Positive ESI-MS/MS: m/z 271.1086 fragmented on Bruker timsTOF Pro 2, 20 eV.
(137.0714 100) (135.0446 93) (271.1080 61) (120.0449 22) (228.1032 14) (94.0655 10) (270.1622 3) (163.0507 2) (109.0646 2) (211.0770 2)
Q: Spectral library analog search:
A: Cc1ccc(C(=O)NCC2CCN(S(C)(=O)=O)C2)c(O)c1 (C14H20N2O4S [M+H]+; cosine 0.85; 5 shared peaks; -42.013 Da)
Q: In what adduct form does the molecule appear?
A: [M+H]+
Q: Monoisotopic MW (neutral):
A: 270.1004
Q: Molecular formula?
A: C15H14N2O3
Q: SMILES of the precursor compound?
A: Cc1ccc(O)c(C(=O)Nc2ccc(C(N)=O)cc2)c1
